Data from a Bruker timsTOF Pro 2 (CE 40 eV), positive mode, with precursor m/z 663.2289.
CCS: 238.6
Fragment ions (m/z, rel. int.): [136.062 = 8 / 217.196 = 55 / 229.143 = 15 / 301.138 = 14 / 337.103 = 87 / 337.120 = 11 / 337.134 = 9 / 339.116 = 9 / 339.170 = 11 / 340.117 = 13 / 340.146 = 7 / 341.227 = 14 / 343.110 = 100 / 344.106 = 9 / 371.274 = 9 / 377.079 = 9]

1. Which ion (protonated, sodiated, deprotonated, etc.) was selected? [2M+Na]+
2. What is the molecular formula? C16H20N2O3S
3. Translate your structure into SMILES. O=S(=O)(Cc1noc2ccccc12)N1CCCC1C1CCC1
